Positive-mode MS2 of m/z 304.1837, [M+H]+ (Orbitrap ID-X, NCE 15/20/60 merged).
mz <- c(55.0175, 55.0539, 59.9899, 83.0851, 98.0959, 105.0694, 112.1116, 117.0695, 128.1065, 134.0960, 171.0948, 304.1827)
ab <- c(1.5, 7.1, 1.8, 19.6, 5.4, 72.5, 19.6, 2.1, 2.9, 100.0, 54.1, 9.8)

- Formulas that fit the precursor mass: C15H27FNO2P (+0.3 ppm), C17H25N3S (-1.6 ppm), C14H23F2N3O2 (+1.9 ppm), C19H26ClN (+3.5 ppm); 9 CHNOPSFCl formulas within 5 ppm
- Determine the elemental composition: C17H25N3S
- What's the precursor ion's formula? C17H26N3S+
- Assign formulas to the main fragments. 171.0948 C8H15N2S+, 134.0960 C9H12N+, 105.0694 C8H9+
- Structure, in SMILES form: S=C1NCN(CCc2ccccc2)CN1C1CCCCC1
- Identified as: 1-cyclohexyl-5-(2-phenylethyl)-1,3,5-triazinane-2-thione
